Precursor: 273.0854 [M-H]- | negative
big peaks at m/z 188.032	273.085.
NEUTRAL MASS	274.0929
CANDIDATE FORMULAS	C12H13F3N2O2 (-0.9 ppm), C11H18ClF3O2 (-7.5 ppm), C10H15FN4O2S (+9.9 ppm); 32 CHNOPSFCl formulas within 10 ppm
FORMULA	C12H13F3N2O2
SMILES	CNC(=O)CCNC(=O)c1ccc(C(F)(F)F)cc1
INSTRUMENT	Bruker timsTOF Pro 2
COLLISION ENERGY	20 eV
CCS	168.9
